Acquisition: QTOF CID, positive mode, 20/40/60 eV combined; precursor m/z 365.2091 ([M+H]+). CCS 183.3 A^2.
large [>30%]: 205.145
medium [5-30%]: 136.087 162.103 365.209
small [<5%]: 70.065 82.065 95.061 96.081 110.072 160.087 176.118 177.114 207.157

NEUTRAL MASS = 364.2012
PRECURSOR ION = C20H25N6O+
FORMULA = C20H24N6O
SMILES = C(Cc1nc(-c2ccccc2)no1)N1CCCC(c2n[nH]c(C3CC3)n2)C1
